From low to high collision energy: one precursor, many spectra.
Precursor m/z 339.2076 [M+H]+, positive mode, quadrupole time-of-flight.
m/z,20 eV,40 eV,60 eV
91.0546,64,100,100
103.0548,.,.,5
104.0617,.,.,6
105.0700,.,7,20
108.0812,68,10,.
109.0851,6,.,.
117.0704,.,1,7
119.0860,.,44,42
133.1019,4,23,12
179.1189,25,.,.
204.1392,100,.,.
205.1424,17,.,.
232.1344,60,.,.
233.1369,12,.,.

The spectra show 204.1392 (C13H18NO+) as the strongest signal at low energy, with 91.0546 (C7H7+) taking its place at high energy.
Annotated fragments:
232.1344 C14H18NO2+, 204.1392 C13H18NO+, 179.1189 C10H15N2O+, 133.1019 C10H13+, 119.0860 C9H11+, 108.0812 C7H10N+, 105.0700 C8H9+, 91.0546 C7H7+
MolecularFormula:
C21H26N2O2
Structure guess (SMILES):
N(C(=O)CCc1ccc(CC)cc1)C(C)C(=O)NCc1ccccc1
